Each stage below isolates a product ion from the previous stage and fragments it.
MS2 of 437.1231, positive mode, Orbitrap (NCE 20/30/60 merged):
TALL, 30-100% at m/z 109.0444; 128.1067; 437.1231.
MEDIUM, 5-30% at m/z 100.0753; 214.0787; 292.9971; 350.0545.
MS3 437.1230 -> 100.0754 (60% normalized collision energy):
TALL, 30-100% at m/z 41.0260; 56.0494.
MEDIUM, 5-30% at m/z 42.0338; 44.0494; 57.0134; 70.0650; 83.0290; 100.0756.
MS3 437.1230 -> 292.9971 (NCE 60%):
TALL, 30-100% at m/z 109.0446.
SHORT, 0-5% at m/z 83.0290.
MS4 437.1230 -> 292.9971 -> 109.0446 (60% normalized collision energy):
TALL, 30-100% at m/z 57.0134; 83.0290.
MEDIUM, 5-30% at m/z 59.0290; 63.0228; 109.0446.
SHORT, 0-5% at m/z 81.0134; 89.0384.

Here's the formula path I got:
C21H27BrFN2O2+ -(C16H17BrFNO)-> C5H10NO+
C21H27BrFN2O2+ -(C7H16N2O)-> C14H11BrFO+ -(C7H5BrO)-> C7H6F+
Which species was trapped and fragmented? [M+H]+. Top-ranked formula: C21H26BrFN2O2. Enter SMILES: C(CNCc1cc(Br)ccc1OCc1ccccc1F)CN1CCOCC1. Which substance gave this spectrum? N-{5-bromo-2-[(2-fluorobenzyl)oxy]benzyl}-N-[3-(4-morpholinyl)propyl]amine.
